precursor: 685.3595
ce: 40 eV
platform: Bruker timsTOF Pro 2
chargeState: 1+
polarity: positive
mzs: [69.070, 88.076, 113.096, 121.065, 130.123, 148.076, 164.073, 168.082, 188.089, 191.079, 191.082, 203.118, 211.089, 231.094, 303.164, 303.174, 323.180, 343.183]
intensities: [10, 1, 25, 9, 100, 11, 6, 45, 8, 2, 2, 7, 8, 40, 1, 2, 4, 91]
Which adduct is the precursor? [2M+H]+
Exact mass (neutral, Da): 342.1755
Composition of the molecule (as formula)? C17H24F2N2O3
Major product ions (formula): 231.094 C10H13F2N2O2+, 168.082 C9H11FNO+, 130.123 C7H16NO+
Assigned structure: CC1CC(NC(=O)NCCc2ccccc2OC(F)F)CC(C)O1
What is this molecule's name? 1-{2-[2-(difluoromethoxy)phenyl]ethyl}-3-(2,6-dimethyloxan-4-yl)urea
